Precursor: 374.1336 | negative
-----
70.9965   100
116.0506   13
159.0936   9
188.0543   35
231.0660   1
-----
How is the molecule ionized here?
[M-H]-
Based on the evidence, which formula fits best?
C22H21N3OS
Structure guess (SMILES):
Cc1nc(Cc2ccccc2)sc1C(=O)NCCc1c[nH]c2ccccc12
Which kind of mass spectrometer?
Bruker timsTOF Pro 2
Collision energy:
40 eV
Collision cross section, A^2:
194.1
